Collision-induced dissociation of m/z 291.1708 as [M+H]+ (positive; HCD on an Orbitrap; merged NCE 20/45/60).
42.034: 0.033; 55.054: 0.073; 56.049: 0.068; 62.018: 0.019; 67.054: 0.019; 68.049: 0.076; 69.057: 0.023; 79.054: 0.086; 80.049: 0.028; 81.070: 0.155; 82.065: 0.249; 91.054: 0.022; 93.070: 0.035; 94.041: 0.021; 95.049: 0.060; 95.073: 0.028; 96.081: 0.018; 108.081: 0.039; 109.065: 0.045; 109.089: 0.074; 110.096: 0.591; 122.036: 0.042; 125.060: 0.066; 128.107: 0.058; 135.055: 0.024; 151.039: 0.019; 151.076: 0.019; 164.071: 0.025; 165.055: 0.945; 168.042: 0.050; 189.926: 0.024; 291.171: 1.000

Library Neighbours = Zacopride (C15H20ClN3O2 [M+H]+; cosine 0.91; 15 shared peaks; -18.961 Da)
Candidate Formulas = C16H22N2O3 (+1.7 ppm), C14H27O4P (-4.0 ppm), C11H23ClN6O (+4.6 ppm); 7 CHNOPSFCl formulas within 5 ppm
Formula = C16H22N2O3
Name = (S)-2,5-dimethoxy-N-(quinuclidin-3-yl)benzamide
Smiles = c1(OC)ccc(OC)cc1C(=O)NC1CN2CCC1CC2
